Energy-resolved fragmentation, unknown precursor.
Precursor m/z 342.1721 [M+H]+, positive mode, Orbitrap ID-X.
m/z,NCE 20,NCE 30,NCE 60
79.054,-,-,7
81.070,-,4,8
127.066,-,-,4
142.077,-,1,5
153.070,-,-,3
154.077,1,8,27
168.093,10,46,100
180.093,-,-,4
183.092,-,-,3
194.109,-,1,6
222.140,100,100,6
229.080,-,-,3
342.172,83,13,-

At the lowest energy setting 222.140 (C12H17FN3+) is the base peak; at the highest, 168.093 (C8H11FN3+) is.
Formula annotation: C18H20FN5O. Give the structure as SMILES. CCc1ncnc(N2CCCC(COc3cc(C#N)ccn3)C2)c1F.
